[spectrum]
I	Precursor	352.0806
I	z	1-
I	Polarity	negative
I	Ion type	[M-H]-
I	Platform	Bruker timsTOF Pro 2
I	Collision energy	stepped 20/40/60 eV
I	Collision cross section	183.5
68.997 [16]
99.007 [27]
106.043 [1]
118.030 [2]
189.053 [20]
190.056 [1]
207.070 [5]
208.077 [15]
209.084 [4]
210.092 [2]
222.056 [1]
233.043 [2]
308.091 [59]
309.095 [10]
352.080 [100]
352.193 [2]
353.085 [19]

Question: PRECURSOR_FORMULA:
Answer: C17H13F3NO4-
Question: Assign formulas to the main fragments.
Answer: 308.091 C16H13F3NO2-, 208.077 C14H10NO-, 189.053 C9H8F3O-, 99.007 C2H2F3O-, 68.997 CF3-
Question: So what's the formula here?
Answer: C17H14F3NO4
Question: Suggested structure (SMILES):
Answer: O=C(Nc1ccccc1C(=O)O)c1ccc(COCC(F)(F)F)cc1
